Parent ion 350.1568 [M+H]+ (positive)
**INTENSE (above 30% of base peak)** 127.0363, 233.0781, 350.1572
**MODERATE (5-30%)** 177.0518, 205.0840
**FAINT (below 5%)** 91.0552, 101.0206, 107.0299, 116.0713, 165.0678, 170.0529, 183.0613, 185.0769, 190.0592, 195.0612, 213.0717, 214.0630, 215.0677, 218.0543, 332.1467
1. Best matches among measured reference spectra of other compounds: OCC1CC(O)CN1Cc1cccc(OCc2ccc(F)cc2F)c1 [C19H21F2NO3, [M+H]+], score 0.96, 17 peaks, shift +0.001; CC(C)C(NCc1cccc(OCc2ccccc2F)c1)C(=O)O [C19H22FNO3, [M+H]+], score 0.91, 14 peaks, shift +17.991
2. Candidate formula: C19H21F2NO3
3. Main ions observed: 233.0781 C14H11F2O+; 205.0840 C13H11F2+; 127.0363 C7H5F2+
4. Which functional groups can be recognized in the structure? alcohol, tertiary amine, benzene ring, pyrrolidine, aryl fluoride
5. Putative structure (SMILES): c1ccc(CN2CC(O)C(CO)C2)cc1OCc1ccc(F)cc1F
6. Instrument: Bruker timsTOF Pro 2
7. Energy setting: 20/40/60 eV combined
8. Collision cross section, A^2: 179.9
